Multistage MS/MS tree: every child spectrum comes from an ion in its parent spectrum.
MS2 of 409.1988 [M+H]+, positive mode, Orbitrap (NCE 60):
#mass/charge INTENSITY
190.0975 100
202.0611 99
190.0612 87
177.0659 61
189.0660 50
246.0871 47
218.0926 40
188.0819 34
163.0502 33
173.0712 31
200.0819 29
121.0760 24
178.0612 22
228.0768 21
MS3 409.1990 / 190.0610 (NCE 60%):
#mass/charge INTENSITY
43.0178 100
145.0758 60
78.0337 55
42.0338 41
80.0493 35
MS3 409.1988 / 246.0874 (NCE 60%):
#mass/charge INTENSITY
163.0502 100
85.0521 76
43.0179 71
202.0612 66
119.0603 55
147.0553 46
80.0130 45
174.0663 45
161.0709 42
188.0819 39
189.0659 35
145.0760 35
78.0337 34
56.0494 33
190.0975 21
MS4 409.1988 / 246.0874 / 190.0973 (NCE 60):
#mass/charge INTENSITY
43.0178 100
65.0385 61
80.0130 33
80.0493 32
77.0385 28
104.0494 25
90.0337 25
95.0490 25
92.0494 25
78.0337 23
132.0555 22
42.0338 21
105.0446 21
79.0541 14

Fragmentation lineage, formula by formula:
C21H25N6O3+, minus C12H17N3O gives C9H8N3O2+
C21H25N6O3+, minus C9H13N3 gives C12H12N3O3+, minus C2O2 gives C10H12N3O+
Which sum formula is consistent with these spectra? C21H24N6O3
Chemotaxonomic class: Organoheterocyclic compounds > Diazinanes > Piperazines
Name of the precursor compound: 4-{6-METHYL-5-[4-(PYRIDIN-2-YL)PIPERAZINE-1-CARBONYL]FURO[2,3-D]PYRIMIDIN-4-YL}MORPHOLINE
Candidate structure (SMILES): Cc1oc2ncnc(N3CCOCC3)c2c1C(=O)N1CCN(c2ccccn2)CC1
